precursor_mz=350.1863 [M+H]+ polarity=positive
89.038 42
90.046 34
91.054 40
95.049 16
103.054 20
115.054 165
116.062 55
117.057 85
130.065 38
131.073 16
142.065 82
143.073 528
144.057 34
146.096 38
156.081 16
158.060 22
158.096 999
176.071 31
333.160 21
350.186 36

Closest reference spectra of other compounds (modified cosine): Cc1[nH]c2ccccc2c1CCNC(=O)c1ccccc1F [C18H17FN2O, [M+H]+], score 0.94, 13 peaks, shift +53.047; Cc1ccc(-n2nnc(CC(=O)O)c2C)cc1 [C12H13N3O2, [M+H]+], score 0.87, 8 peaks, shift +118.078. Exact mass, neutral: 349.1790. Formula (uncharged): C21H23N3O2. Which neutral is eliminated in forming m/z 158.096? C10H12N2O2. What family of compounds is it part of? Indoles and derivatives / Tryptamines and derivatives. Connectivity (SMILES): N(CCc1c(C)[nH]c2ccccc12)Cc1ccc(C=CC(=O)NO)cc1. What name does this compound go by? Panobinostat. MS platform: Orbitrap ID-X, MSn scans merged into one pseudo-MS2. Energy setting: NCE 15/20/40/60 merged.
